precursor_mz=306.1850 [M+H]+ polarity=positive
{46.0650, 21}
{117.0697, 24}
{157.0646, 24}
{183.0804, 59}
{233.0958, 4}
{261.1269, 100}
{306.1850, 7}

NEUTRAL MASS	305.1780
CANDIDATE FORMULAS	C21H23NO (-0.8 ppm), C13H27N3O3S (+1.3 ppm), C13H25ClFN5 (-1.7 ppm), C8H22F3N7O2 (-3.2 ppm), C16H23F4N (+3.5 ppm); 9 CHNOPSFCl formulas within 5 ppm
FORMULA	C21H23NO
PRECURSOR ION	C21H24NO+
NEUTRAL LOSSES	C2H7N (dimethylamine or ethylamine) to 261.1269
CLASS	Benzenoids / Naphthalenes
SMILES	CN(C)C(CCOc1cccc2ccccc12)c1ccccc1
NAME	Dapoxetine
INSTRUMENT	Orbitrap ID-X
COLLISION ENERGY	NCE 20
